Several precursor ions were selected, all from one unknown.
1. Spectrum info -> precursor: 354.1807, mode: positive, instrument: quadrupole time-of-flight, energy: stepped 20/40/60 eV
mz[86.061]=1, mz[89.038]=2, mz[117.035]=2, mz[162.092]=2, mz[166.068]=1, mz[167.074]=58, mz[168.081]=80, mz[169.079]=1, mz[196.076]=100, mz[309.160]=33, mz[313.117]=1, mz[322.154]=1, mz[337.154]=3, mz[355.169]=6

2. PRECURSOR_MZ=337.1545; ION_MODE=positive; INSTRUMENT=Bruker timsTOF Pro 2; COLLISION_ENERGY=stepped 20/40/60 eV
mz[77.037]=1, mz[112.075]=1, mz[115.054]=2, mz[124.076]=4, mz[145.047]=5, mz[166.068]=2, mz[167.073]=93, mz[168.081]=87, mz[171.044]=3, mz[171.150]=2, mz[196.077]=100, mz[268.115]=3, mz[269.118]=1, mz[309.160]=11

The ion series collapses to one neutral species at 353.1734 from 354.1807 as [M+H]+, 353.1738 from 337.1545 as [M+H-NH3]+.
Deduce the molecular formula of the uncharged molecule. C20H23N3O3
Which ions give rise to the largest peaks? from the [M+H]+ precursor, 309.160 C19H21N2O2+; 196.076 C13H10NO+; 168.081 C12H10N+; 167.074 C12H9N+
Resolved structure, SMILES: COCC1(C(N)=O)CCCN1C(=O)c1cccc(Nc2ccccc2)c1
